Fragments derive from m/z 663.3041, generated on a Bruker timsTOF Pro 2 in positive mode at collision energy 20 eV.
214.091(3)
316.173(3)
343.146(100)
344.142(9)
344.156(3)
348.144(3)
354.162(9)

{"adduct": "[2M+Na]+", "formula": "C17H24N2O2S", "precursor_ion": "C34H48N4NaO4S2+"}
